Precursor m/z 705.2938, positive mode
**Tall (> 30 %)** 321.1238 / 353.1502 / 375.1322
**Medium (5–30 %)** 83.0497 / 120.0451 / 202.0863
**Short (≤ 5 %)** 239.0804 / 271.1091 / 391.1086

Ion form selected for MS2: [2M+H]+
State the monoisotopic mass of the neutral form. 352.1423
What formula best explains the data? C20H20N2O4
Identify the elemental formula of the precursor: C40H41N4O8+
Peak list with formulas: 353.1502 C20H21N2O4+; 321.1238 C19H17N2O3+; 83.0497 C5H7O+
Substructure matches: ester, amide, methoxy, benzene ring
Suggested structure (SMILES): COC(=O)c1cccc(NC(=O)c2cccc(NC(=O)C3CC3C)c2)c1
Instrument: Bruker timsTOF Pro 2
Energy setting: 20/40/60 eV combined
Collision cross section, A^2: 262.4
